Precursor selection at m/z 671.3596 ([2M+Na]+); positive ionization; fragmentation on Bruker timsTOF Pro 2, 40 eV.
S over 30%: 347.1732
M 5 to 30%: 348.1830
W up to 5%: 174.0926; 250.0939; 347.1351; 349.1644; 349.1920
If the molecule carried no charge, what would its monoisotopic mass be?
324.1838
Provide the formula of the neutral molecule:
C20H24N2O2
Which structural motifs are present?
amide, methoxy, aniline nitrogen, benzene ring
Resolved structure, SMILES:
COCc1cccc(C(=O)NCC(C)N2CCc3ccccc32)c1
